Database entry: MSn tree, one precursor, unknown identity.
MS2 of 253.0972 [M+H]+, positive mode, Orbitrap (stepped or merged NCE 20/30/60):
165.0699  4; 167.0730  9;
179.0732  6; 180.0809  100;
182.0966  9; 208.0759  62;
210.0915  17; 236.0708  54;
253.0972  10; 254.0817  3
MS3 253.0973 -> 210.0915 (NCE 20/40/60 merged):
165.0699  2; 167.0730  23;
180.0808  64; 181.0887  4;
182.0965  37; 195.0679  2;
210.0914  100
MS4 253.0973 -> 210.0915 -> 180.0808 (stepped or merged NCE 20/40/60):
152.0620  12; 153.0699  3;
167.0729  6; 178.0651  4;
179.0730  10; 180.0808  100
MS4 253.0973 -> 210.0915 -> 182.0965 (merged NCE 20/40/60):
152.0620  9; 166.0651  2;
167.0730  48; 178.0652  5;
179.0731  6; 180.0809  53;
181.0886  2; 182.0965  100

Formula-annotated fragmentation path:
C15H13N2O2+ -(CHNO)-> C14H12NO+ -(CH2O)-> C13H10N+
C15H13N2O2+ -(CHNO)-> C14H12NO+ -(CO)-> C13H12N+
formula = C15H12N2O2
class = Benzazepines / Dibenzazepines
smiles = NC(=O)N1c2ccccc2CC(=O)c2ccccc21
name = Oxcarbazepine
